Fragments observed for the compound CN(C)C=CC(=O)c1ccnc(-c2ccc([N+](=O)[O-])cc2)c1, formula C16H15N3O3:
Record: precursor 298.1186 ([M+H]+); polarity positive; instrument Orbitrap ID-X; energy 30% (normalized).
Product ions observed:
> 30 %: 217.0611 / 280.1086 [C16H14N3O2+]
5–30 %: 171.0680 / 234.1154 [C16H14N2+] / 252.1259 [C16H16N2O+] / 255.0766 [C14H11N2O3+] / 298.1190 [C16H16N3O3+]
≤ 5 %: 70.0650 [C4H8N+] / 159.0679 [C10H9NO+] / 187.0628 / 201.0662 [C11H9N2O2+] / 203.0579 / 227.0456 [C12H7N2O3+]
